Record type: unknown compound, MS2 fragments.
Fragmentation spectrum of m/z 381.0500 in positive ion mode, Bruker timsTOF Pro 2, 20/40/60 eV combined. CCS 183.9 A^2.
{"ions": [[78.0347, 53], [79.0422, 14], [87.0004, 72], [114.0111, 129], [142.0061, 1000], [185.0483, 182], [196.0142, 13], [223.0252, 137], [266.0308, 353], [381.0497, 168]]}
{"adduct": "[M+H]+", "formula": "C14H13Cl2F3N4O", "name": "4-chloro-N-(2-{[3-chloro-5-(trifluoromethyl)pyridin-2-yl]amino}ethyl)-1-methyl-1H-pyrrole-2-carboxamide", "smiles": "Cn1cc(Cl)cc1C(=O)NCCNc1ncc(C(F)(F)F)cc1Cl"}
